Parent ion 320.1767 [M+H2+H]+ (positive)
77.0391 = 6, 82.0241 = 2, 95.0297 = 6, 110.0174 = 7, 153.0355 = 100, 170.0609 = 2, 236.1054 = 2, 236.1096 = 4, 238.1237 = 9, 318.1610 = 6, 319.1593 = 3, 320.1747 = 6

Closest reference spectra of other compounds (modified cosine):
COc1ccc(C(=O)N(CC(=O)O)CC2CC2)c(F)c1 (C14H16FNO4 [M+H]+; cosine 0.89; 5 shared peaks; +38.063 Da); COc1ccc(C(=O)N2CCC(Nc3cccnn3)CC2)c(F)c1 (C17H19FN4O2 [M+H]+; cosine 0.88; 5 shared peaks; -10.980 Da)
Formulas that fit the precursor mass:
C17H20FN3O2 (-0.6 ppm), C14H24ClF4N (+1.4 ppm), C11H26Cl2FN5 (-3.6 ppm), C9H21F2N5O5 (+8.5 ppm); 30 CHNOPSFCl formulas within 10 ppm
MolecularFormula:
C17H20FN3O2
What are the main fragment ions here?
238.1237 C13H17FNO2+; 236.1096 C13H15FNO2+; 153.0355 C8H6FO2+; 95.0297 C6H4F+; 77.0391 C6H5+
Q: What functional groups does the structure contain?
amide; methoxy; benzene ring; piperidine; pyrazole; aryl fluoride
Structure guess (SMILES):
N1(C(=O)c2ccc(OC)cc2F)CCCC(n2cc(C)cn2)C1
Instrument:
Bruker timsTOF Pro 2
Which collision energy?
20/40/60 eV combined
Collision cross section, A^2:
176.8
